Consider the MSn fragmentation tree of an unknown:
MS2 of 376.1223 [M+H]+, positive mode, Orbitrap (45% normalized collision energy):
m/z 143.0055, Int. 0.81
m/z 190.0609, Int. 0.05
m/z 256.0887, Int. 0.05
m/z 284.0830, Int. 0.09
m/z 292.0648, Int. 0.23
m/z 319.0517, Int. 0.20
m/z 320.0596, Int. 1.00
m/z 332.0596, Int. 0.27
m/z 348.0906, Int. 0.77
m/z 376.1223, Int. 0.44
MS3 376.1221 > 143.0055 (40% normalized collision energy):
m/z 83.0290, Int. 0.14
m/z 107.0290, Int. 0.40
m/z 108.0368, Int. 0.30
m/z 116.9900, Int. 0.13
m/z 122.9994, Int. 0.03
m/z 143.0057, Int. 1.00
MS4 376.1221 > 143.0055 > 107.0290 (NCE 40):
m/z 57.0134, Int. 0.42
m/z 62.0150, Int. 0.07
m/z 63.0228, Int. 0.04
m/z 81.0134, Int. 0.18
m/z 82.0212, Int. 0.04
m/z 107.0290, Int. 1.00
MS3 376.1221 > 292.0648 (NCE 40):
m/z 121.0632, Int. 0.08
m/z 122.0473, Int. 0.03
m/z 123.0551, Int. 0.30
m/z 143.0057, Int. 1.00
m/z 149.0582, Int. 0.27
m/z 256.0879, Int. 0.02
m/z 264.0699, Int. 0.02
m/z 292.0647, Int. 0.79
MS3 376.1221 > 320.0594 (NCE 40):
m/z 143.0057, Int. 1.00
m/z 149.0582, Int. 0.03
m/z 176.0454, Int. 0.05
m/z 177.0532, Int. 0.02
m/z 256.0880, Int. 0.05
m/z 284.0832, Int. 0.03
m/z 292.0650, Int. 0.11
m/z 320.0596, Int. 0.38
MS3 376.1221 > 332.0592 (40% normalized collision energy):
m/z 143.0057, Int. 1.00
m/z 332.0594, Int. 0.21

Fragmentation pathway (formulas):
C19H20ClFN3O2+ -(C12H15N3O2)-> C7H5ClF+ -(ClH)-> C7H4F+
C19H20ClFN3O2+ -(C5H8O)-> C14H12ClFN3O+
C19H20ClFN3O2+ -(C4H8)-> C15H12ClFN3O2+
C19H20ClFN3O2+ -(C3H8)-> C16H12ClFN3O2+
Formula	C19H19ClFN3O2
Smiles	CCOc1cc2ncnc(NCc3c(F)cccc3Cl)c2cc1OCC
Name	N-(2-chloro-6-fluorobenzyl)-6,7-diethoxyquinazolin-4-amine
